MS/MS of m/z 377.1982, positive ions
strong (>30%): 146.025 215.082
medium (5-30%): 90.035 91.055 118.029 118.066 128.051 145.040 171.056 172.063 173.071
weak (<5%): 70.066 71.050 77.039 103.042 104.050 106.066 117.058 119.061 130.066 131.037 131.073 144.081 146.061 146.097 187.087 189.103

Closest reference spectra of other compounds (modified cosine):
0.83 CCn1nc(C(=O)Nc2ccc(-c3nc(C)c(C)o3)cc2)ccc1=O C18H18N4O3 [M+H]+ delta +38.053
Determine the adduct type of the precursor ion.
[M+H]+
Formula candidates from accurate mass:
C16H30Cl2N6 (+0.1 ppm), C17H27F3N4S (+0.2 ppm), C22H24N4O2 (+2.7 ppm); 68 CHNOPSFCl formulas within 10 ppm
Chemical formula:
C22H24N4O2
MS2 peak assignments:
215.082 C12H11N2O2+; 172.063 C10H8N2O+; 171.056 C10H7N2O+; 145.040 C8H5N2O+; 118.066 C8H8N+; 118.029 C7H4NO+; 91.055 C7H7+; 90.035 C6H4N+
Structure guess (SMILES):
Cc1nc(-c2ccc(NC(=O)N3CCC(Nc4ccccc4)C3)cc2)oc1C
Record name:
N-[4-(4,5-dimethyl-1,3-oxazol-2-yl)phenyl]-3-(phenylamino)pyrrolidine-1-carboxamide
MS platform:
Bruker timsTOF Pro 2
CE:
60 eV
Collision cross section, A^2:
205.9
